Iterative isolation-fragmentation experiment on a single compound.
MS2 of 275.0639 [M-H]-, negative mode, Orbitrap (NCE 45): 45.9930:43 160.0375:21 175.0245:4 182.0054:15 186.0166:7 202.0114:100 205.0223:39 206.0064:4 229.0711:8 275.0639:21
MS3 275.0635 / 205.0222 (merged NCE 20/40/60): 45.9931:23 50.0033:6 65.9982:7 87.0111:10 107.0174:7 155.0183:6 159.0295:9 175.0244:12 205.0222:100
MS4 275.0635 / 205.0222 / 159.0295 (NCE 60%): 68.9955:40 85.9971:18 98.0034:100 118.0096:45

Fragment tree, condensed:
C11H10F3N2O3-, minus CH7FO2 gives C10H3F2N2O-
formula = C11H11F3N2O3
class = Benzene and substituted derivatives / Trifluoromethylbenzenes
smiles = CC(C)C(=O)Nc1ccc([N+](=O)[O-])c(C(F)(F)F)c1
name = flutamide
